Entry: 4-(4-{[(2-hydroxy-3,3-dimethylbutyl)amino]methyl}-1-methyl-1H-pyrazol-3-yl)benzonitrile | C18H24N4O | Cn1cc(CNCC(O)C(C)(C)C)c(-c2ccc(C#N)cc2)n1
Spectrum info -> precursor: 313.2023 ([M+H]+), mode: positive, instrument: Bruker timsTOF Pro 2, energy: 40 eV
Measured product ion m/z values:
128.0503:14 140.0501:13[C10H6N+] 142.0653:3[C10H8N+] 152.0507:7[C11H6N+] 155.0613:47[C10H7N2+] 167.0617:3[C11H7N2+] 168.0676:3[C11H8N2+] 169.0767:20[C11H9N2+] 179.0613:15[C12H7N2+] 180.0601:4 181.0641:8 195.0795:4 196.0877:100[C12H10N3+]
Collision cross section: 182.0
